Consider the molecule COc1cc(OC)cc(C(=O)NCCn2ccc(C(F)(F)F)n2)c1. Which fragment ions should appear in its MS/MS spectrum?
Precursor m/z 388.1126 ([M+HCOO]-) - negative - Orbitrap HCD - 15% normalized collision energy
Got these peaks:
44.9976 <17>
135.0171 <15> C4H2F3N2-
342.1070 <100> C15H15F3N3O3-
